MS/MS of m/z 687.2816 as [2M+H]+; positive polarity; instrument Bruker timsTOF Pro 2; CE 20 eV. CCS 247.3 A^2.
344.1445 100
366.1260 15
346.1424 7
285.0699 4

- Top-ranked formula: C15H22FN3O3S
